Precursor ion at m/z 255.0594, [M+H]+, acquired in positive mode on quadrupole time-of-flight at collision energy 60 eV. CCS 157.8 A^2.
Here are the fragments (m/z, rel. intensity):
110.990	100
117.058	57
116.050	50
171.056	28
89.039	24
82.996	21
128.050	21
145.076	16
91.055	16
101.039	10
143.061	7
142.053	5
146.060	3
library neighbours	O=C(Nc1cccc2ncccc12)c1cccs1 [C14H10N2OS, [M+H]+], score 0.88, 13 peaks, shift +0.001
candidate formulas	C5H10F4N2O5 (-1.8 ppm), C14H10N2OS (+2.9 ppm), C7H7FN8S (+9.0 ppm); 28 CHNOPSFCl formulas within 10 ppm
formula	C14H10N2OS
smiles	O=C(Nc1cnc2ccccc2c1)c1cccs1
